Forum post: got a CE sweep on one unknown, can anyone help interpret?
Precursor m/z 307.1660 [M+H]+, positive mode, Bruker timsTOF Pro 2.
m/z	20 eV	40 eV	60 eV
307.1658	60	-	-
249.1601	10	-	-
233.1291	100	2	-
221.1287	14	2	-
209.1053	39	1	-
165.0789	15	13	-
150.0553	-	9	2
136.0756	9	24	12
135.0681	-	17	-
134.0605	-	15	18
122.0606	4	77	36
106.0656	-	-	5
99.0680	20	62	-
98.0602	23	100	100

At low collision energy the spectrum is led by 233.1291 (C13H17N2O2+); at high energy, 98.0602 (C5H8NO+) takes over.
fragments	233.1291 C13H17N2O2+; 221.1287 C12H17N2O2+; 165.0789 C9H11NO2+; 136.0756 C8H10NO+; 135.0681 C8H9NO+; 134.0605 C8H8NO+; 122.0606 C7H8NO+; 99.0680 C5H9NO+
formula	C16H22N2O4
smiles	CCOCC(=O)Nc1ccc(OC2CCN(C)C2=O)cc1C
